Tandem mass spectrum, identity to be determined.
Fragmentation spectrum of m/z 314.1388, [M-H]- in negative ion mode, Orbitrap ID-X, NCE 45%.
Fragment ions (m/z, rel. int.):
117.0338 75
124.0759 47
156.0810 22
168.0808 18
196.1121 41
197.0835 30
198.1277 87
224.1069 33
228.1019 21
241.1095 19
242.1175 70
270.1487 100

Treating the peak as [M-H]- leaves a neutral of 314.1388 + 1.0073 = 315.1461 Da.
Candidates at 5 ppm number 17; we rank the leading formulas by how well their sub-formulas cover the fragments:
C18H21NO4 -3.1 ppm, 100%
C11H18FN7O3 +1.8 ppm, 82%
C8H19F2N7O4 -1.8 ppm, 81%
C9H23FN5O4P -3.5 ppm, 81%
C12H22N5O3P +0.2 ppm, 79%
With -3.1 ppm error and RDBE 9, C18H21NO4 fits the fragments better than the alternatives.
With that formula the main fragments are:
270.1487 C17H20NO2-, loss of carbon dioxide (CO2)
242.1175 C15H16NO2-, loss of C3H4O2
224.1069 C15H14NO-, loss of C3H6O3
198.1277 C14H16N-, loss of C4H4O4
196.1121 C14H14N-, loss of C4H6O4
With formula C18H21NO4, the structure that explains the spectrum is CCOC(=O)c1c(O)c(-c2ccccc2)c(=O)n(CCC)c1C.
